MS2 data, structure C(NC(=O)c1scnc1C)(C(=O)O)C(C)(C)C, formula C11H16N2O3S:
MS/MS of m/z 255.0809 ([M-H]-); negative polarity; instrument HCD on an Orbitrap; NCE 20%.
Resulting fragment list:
mz,intensity,formula
70.9956,79,
98.0064,999,C4H4NS-
156.0660,79,C7H10NO3-
211.0904,70,C10H15N2OS-
255.0803,966,C11H15N2O3S-
